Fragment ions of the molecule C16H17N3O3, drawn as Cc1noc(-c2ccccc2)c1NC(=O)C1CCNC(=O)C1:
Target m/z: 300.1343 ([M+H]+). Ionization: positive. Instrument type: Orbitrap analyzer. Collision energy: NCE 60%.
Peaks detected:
strong (> 30 %): 55.0176 [C3H3O+]; 55.0540 [C4H7+]; 70.0648 [C4H8N+]; 95.0487 [C6H7O+]; 98.0596 [C5H8NO+]; 105.0331; 130.0647 [C9H8N+]. medium (5–30 %): 132.0678 [C8H8N2+].
